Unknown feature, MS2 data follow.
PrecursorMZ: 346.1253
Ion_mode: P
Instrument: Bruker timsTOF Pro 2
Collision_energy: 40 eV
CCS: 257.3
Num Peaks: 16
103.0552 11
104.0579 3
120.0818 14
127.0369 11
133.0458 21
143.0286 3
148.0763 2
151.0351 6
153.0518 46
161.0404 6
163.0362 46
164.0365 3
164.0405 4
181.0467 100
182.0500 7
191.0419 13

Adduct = [M+H]+
Formula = C19H17F2NO3
Smiles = O=C(O)C(CNC(=O)C1CC1c1cccc(F)c1F)c1ccccc1
